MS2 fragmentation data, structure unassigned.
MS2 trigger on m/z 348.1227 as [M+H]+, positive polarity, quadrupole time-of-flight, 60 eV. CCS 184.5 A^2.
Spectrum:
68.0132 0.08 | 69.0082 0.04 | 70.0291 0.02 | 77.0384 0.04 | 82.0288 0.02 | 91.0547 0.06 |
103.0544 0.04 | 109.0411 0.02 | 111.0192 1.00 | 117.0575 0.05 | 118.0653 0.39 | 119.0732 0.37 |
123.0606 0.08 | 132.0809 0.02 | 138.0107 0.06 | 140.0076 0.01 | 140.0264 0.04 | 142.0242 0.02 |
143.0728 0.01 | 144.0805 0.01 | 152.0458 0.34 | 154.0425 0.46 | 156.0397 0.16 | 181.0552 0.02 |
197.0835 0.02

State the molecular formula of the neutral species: C16H18ClN5O2. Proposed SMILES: COc1cc(NC(=O)N2CCN(c3ccccc3Cl)CC2)ncn1.
